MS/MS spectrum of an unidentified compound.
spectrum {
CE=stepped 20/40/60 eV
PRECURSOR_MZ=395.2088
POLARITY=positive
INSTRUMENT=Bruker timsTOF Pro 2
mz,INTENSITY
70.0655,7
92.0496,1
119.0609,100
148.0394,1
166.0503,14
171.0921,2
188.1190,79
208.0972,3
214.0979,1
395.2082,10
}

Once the [M+H]+ adduct is accounted for, M = 395.2088 - 1.0073 = 394.2015 Da.
Entry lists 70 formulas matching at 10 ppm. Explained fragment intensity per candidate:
C19H27FN4O4 -0.3 ppm, 100%
C15H26N10OS +0.9 ppm, 100%
C20H31N2O4P -1.6 ppm, 100%
C21H31ClN2O3 -2.0 ppm, 100%
C22H26N4O3 +2.6 ppm, 100%
Parsimony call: C22H26N4O3 (+2.6 ppm, RDBE 12) beats C19H27FN4O4, which covers the fragments equally but needs more heteroatom kinds.
Breaking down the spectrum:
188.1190 C11H14N3+, loss of C11H13NO3
166.0503 C8H8NO3+, loss of C14H19N3
119.0609 C7H7N2+, loss of C15H20N2O3
70.0655 C4H8N+, loss of C18H19N3O3; pyrrolinium (proline/pyrrolidine immonium)
The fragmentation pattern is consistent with Cc1[nH]c(C(=O)N2CCCC2c2nc3ccccc3[nH]2)c(C)c1C(=O)OC(C)C, formula C22H26N4O3.
